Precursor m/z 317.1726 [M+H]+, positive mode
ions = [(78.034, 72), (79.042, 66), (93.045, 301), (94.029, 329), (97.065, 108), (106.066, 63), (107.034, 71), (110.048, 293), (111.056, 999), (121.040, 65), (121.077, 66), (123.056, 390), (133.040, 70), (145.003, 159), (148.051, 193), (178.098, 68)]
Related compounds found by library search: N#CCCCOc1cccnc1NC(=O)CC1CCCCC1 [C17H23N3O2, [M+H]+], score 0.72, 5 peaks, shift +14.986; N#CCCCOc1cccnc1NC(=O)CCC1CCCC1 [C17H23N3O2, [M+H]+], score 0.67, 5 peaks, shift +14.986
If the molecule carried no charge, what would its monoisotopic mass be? 316.1648
Which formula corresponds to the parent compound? C15H20N6O2
Precursor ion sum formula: C15H21N6O2+
Q: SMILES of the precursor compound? CC1(C)CC1C(=O)Nc1ncccc1OCCCc1nn[nH]n1
Instrument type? Bruker timsTOF Pro 2
CE: 60 eV
Collision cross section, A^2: 175.0
